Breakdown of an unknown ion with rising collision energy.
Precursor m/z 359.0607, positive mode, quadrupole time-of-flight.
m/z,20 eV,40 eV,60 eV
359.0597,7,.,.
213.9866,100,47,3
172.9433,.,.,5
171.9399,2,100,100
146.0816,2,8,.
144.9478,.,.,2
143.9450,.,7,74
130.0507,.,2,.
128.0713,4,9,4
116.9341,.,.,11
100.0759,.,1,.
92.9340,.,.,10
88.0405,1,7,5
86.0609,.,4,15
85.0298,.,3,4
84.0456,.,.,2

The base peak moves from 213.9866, C8H9BrNO+, at the lowest energy to 171.9399, C5H3BrNO+, at the highest.
Adduct: [M+H]+
Fragments: 213.9866 C8H9BrNO+, 171.9399 C5H3BrNO+, 143.9450 C4H3BrN+, 86.0609 C4H8NO+
Formula: C14H19BrN2O4
Smiles: CC(C)n1cc(Br)cc1C(=O)N1CCOC(CC(=O)O)C1
